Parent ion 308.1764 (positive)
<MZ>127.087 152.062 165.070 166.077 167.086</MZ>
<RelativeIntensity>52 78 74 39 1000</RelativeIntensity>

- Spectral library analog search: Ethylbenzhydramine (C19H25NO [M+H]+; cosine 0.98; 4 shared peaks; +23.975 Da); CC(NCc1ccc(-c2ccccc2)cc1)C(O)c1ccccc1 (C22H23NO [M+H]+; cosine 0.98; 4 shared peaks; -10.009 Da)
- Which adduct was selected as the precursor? [M+H]+
- Formula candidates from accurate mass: C19H21N3O (+2.2 ppm), C17H26NO2P (-3.2 ppm), C9H19F2N9O (+3.5 ppm), C13H26ClN3O3 (+9.3 ppm); 17 CHNOPSFCl formulas within 10 ppm
- Formula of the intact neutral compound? C19H21N3O
- Fragment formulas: 167.086 C13H11+; 165.070 C13H9+; 152.062 C12H8+
- Write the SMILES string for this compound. O=C1NCCN1C1CN(Cc2cccc(-c3ccccc3)c2)C1
- MS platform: Bruker timsTOF Pro 2
- Collision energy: 40 eV
- Collision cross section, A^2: 181.1
